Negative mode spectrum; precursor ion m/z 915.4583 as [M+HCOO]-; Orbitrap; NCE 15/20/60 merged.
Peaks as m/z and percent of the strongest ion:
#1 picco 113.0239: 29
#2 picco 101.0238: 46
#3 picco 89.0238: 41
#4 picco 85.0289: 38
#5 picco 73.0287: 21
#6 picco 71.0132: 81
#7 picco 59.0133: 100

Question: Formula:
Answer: C44H70O17
Question: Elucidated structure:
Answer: C1(O)C(OC2OCC(O)C(O)C2O)C(CO)OC(OC2CCC3(C)C(=CCC4C3CCC3(C)C4CC4OC5(CCC(C)CO5)C(C)C43O)C2)C1OC1OC(C)C(O)C(O)C1O
Question: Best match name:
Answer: 17-Hydroxy sprengerinin C
